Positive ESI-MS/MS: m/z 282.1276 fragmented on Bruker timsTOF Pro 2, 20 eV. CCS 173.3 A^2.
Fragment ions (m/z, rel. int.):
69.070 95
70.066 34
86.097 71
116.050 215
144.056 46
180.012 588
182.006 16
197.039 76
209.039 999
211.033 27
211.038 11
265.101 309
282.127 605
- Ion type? [M+H]+
- Neutral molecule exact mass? 281.1198
- Formula, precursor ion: C13H20N3O2S+
- Fragment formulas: 265.101 C13H17N2O2S+; 209.039 C9H9N2O2S+; 180.012 C8H6NO2S+
- Note: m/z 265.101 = C13H17N2O2S+
- Losses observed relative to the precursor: H3N (ammonia) to 265.101
- Neutral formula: C13H19N3O2S
- How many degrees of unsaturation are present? 6
- Which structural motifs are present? primary amine; nitrile; sulfonamide; benzene ring
- What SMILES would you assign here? CCCC(N)CNS(=O)(=O)c1cc(C#N)ccc1C
